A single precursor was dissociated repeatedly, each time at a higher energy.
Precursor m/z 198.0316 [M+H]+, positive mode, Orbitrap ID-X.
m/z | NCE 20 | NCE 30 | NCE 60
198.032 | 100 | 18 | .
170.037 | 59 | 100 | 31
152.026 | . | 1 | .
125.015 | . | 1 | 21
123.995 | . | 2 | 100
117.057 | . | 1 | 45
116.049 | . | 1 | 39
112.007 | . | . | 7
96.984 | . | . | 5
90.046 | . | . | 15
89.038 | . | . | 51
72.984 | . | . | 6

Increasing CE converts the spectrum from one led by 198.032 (C9H9ClNO2+) to one led by 123.995 (C6H3ClN+).
Which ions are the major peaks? 170.037 C8H9ClNO+; 123.995 C6H3ClN+; 117.057 C8H7N+; 116.049 C8H6N+. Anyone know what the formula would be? C9H8ClNO2. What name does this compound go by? 5-chloro-4-cyclopropylpyridine-2-carboxylic acid. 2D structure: O=C(O)c1cc(C2CC2)c(Cl)cn1.
